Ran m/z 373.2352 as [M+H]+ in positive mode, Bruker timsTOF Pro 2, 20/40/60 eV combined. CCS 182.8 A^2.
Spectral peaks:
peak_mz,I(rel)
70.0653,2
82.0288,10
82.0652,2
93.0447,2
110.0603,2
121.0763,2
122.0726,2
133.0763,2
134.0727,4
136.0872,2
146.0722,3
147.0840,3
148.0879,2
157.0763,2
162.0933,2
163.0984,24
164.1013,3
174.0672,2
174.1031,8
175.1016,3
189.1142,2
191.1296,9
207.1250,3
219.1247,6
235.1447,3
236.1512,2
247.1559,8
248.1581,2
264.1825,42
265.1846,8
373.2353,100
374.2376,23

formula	C19H28N6O2
fragments	264.1825 C13H22N5O+, 163.0984 C8H11N4+, 82.0288 C4H4NO+
name	4-[(3R)-3-{[(3-ethyl-1,2-oxazol-4-yl)methyl]amino}pyrrolidin-1-yl]-N,N,5,6-tetramethylpyrimidine-2-carboxamide
smiles	CCc1nocc1CNC1CCN(c2nc(C(=O)N(C)C)nc(C)c2C)C1
